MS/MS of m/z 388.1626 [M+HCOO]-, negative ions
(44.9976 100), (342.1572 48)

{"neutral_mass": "343.1644", "formula": "C17H21N5O3", "smiles": "CCNc1cc(NCCNC(=O)c2ccc3c(c2)OCO3)nc(C)n1", "instrument": "Orbitrap ID-X", "collision_energy": "20% (normalized)"}
